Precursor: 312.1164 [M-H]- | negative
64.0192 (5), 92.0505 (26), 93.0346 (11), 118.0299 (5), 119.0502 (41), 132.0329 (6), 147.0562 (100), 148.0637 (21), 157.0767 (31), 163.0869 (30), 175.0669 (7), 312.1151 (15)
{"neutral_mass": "313.1249", "candidate_formulas": "C12H19F4N3S (+0.3 ppm), C9H18ClF2N7O (+2.3 ppm), C11H24ClN3O3S (+3.1 ppm), C9H17F6N3O2 (+3.8 ppm), C17H19N3OS (-3.9 ppm); 18 CHNOPSFCl formulas within 5 ppm", "formula": "C17H19N3OS", "fragments": "163.0869 C9H11N2O-; 147.0562 C8H7N2O-; 119.0502 C8H7O-", "rdbe": "10", "smiles": "COc1ccc(C(C)=NNC(=S)Nc2cccc(C)c2)cc1", "name": "(2E)-2-[1-(4-methoxyphenyl)ethylidene]-N-(3-methylphenyl)hydrazinecarbothioamide", "instrument": "Orbitrap ID-X, MSn scans merged into one pseudo-MS2", "collision_energy": "merged NCE 20/30/40/60"}
